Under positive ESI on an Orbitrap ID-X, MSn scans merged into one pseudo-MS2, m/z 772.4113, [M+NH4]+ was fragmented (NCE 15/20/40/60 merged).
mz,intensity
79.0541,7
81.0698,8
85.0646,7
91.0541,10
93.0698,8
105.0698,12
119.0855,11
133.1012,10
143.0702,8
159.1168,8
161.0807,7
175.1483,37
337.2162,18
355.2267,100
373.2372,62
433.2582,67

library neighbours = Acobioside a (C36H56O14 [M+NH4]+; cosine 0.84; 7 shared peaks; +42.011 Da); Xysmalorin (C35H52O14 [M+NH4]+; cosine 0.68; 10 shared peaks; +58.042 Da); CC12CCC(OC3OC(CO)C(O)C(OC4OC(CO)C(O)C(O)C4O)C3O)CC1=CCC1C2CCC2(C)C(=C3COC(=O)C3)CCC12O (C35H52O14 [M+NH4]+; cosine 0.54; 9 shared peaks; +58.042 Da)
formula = C38H58O15
fragments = 433.2582 C25H37O6+, 373.2372 C23H33O4+, 355.2267 C23H31O3+
class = Lipids and lipid-like molecules > Steroids and steroid derivatives > Steroid lactones
smiles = COC1C(O)C(C)OC(OC2C(CO)OC(OC3CC4CCC5C(CCC6(C)C(C7=CC(=O)OC7)CCC56O)C4(C)C(OC(C)=O)C3)C(O)C2O)C1O
